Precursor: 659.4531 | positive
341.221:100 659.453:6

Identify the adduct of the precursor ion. [2M+Na]+
Exact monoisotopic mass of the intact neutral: 318.2307
Determine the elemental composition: C19H30N2O2
Instrument: Bruker timsTOF Pro 2
Collision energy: 20/40/60 eV combined
CCS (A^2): 250.8
